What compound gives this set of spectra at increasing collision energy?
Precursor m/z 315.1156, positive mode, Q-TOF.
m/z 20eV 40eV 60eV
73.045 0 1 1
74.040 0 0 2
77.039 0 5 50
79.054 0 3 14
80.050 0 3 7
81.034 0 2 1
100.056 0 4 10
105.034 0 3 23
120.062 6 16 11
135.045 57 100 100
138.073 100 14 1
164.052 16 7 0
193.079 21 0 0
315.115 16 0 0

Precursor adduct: [M+H]+
Assigned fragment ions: 193.079 C7H11F2N2O2+; 164.052 C6H8F2NO2+; 138.073 C5H10F2NO+; 120.062 C5H8F2N+; 105.034 C7H5O+; 79.054 C6H7+; 77.039 C6H5+
What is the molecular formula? C14H16F2N2O4
Propose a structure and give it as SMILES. O=C(NCc1ccc2c(c1)OCO2)N1CC(F)(F)CC1CO
